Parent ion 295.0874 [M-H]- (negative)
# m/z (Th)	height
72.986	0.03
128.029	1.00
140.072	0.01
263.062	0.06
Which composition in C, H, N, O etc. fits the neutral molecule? C12H16N4O3S
What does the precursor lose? CH4O (methanol) to 263.062
What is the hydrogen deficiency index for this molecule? 7
Structure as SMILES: CCc1nnc(NC(=O)NC(COC)c2ccco2)s1
Instrument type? Bruker timsTOF Pro 2
CE: 20 eV
CCS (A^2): 173.9
